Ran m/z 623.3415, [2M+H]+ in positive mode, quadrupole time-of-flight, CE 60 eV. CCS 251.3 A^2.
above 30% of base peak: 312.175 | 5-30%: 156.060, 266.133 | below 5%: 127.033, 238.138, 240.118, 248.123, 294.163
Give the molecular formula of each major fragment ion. 266.133 C13H20N3OS+; 248.123 C13H18N3S+; 240.118 C11H18N3OS+; 156.060 C6H10N3S+
Predicted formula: C15H25N3O2S
Predicted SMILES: CCCc1nnc(N2CCC3(CC2)C(O)CC3OCC)s1
Molecule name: 3-ethoxy-7-(5-propyl-1,3,4-thiadiazol-2-yl)-7-azaspiro[3.5]nonan-1-ol
